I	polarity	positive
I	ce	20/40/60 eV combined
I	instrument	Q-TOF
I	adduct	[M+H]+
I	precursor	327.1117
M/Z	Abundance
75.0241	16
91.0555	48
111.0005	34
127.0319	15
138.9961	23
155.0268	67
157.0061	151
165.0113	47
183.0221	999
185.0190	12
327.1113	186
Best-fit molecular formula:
C15H19ClN2O4
Structure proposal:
NC(=O)C1(O)CCCN(Cc2cc(Cl)c3c(c2)OCCO3)C1
